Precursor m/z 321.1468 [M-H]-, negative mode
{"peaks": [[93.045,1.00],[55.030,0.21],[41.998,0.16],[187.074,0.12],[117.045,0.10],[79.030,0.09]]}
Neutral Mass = 322.1542
Formula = C17H18N6O
Fragments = 117.045 C7H5N2-, 79.030 C4H3N2-, 41.998 CNO-
Groups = amide; benzene ring; pyrimidine
Smiles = CC(C)c1ncncc1C(=O)Nc1cccc(-c2nncn2C)c1
Instrument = Orbitrap ID-X
Collision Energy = 60% (normalized)
